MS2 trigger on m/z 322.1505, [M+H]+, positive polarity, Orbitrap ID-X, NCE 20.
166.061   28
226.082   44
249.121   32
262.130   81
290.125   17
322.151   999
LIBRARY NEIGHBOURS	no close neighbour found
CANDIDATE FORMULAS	C9H20ClN9O2 (+1.2 ppm), C14H19N5O4 (-1.5 ppm), C14H25ClFN3S (-3.0 ppm), C14H22ClF2N3O (+4.0 ppm); 14 CHNOPSFCl formulas within 5 ppm
FORMULA	C14H19N5O4
PRECURSOR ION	C14H20N5O4+
GROUPS	ester, methoxy, pyrrolidine, imidazole, pyrimidine
SMILES	COC(=O)Cn1c(N2CCCC2)nc2c1c(=O)n(C)c(=O)n2C
